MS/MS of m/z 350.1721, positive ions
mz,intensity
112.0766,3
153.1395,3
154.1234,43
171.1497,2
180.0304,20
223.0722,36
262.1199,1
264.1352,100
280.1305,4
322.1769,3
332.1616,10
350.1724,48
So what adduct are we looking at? [M+H]+. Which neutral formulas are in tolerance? C17H23N3O5 (+3.0 ppm), C9H26Cl2FN9 (-6.9 ppm), C14H24F5NO3 (-8.1 ppm); 46 CHNOPSFCl formulas within 10 ppm. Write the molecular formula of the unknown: C17H23N3O5. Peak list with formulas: 332.1616 C17H22N3O4+, 280.1305 C13H18N3O4+, 264.1352 C13H18N3O3+, 223.0722 C10H11N2O4+, 180.0304 C8H6NO4+, 154.1234 C9H16NO+, 153.1395 C9H17N2+. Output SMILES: CCCN1CCN(C(=O)c2cccn(CC(=O)O)c2=O)C(C)(C)C1=O. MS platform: Bruker timsTOF Pro 2. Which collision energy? 20 eV. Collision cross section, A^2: 183.1.
